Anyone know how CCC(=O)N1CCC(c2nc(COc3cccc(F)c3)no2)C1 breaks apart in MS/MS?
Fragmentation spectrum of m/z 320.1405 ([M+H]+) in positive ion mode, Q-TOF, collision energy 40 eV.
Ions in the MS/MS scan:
68.0493,9 69.0337,10 70.0651,65 86.0600,8 95.0292,40 97.0449,28 98.0601,100 122.0403,10 125.0399,41 138.0348,11 140.0509,9 150.0354,88 167.0619,61 179.0621,7 235.0881,29
